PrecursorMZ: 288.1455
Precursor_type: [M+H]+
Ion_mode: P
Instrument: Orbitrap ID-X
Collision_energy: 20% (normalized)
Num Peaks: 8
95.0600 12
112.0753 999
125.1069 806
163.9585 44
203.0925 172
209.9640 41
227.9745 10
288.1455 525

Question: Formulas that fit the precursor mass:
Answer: C14H17N5O2 (0.0 ppm), C9H18ClN9 (+3.0 ppm), C8H23Cl2N7 (-3.4 ppm), C11H18FN5O3 (-4.0 ppm); 10 CHNOPSFCl formulas within 5 ppm
Question: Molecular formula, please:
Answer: C14H17N5O2
Question: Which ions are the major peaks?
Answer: 203.0925 C10H11N4O+; 125.1069 C7H13N2+; 112.0753 C6H10NO+
Question: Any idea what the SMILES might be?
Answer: CN(CCN1CCCC1=O)C(=O)c1cccc2ncnn12
